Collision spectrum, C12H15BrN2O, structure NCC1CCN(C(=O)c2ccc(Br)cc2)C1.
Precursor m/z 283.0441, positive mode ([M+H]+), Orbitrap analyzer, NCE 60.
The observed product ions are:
m/z 76.031(0.03) 94.041(0.19) 154.949(0.07) 168.965(0.02) 172.960(0.47) 182.944(1.00).
